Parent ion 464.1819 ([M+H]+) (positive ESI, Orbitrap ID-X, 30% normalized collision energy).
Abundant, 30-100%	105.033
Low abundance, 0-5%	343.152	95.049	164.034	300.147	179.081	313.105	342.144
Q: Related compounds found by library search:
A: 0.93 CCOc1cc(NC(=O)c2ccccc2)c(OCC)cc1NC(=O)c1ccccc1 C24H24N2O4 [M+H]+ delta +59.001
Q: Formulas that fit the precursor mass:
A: C25H25N3O6 (+0.6 ppm), C12H24F3N9O7 (-1.0 ppm), C25H28ClF2NO3 (+4.4 ppm); 115 CHNOPSFCl formulas within 5 ppm
Q: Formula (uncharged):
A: C25H25N3O6
Q: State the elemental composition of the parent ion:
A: C25H26N3O6+
Q: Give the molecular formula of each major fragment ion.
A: 105.033 C7H5O+
Q: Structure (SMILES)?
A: CCOc1cc(NC(=O)c2ccc(C)c([N+](=O)[O-])c2)c(OCC)cc1NC(=O)c1ccccc1
